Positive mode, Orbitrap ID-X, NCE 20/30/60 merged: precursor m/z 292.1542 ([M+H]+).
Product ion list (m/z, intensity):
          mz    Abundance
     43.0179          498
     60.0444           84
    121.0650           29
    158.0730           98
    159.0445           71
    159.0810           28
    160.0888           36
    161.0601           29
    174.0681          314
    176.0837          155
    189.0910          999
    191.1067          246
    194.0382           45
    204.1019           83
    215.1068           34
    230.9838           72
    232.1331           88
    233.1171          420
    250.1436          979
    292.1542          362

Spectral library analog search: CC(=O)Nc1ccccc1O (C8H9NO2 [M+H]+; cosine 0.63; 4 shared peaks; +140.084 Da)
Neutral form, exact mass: 291.1471
Candidate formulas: C16H21NO4 (-0.5 ppm), C11H22ClN5O2 (+2.5 ppm), C9H18F5N5 (-4.5 ppm); 10 CHNOPSFCl formulas within 5 ppm
Candidate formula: C16H21NO4
Key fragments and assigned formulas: 250.1436 C14H20NO3+, 233.1171 C14H17O3+, 189.0910 C12H13O2+, 174.0681 C11H10O2+, 43.0179 C2H3O+
Translate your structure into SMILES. COc1ccc(OC)c2c1CCC(NC(C)=O)(C(C)=O)C2
